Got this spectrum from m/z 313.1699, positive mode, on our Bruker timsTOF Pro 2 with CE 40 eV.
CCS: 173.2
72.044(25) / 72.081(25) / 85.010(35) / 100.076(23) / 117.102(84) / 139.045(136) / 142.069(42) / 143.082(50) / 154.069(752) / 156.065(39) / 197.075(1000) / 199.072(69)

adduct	[M+H]+
formula	C14H24N4O2S
fragments	197.075 C9H13N2OS+, 154.069 C8H12NS+, 143.082 C6H11N2O2+, 142.069 C7H12NS+, 139.045 C7H9NS+, 117.102 C5H13N2O+
smiles	CC(NC(=O)NCCc1csc(C(C)C)n1)C(=O)N(C)C
name	N,N-dimethyl-2-[({2-[2-(propan-2-yl)-1,3-thiazol-4-yl]ethyl}carbamoyl)amino]propanamide
